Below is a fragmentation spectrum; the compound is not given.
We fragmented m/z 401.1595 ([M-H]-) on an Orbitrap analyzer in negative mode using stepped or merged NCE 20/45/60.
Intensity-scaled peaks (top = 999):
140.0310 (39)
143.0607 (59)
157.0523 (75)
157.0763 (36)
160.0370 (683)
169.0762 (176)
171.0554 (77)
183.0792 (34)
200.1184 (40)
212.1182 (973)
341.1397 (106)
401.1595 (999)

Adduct [M-H]- -> M = 401.1595 + 1.0073 = 402.1668 Da
Of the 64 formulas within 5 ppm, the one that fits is C21H21F3N4O (+0.1 ppm, RDBE 12).
Assigned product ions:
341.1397 C21H17N4O-, loss of F3H3
212.1182 C13H14N3-, loss of C8H6F3NO
169.0762 C11H9N2-, loss of C10H11F3N2O
160.0370 C7H5F3N-, loss of C14H15N3O
143.0607 C9H7N2-, loss of C12H13F3N2O
Formula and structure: C21H21F3N4O; O=C(CN1CCC(c2nc3ccccc3[nH]2)CC1)Nc1ccccc1C(F)(F)F
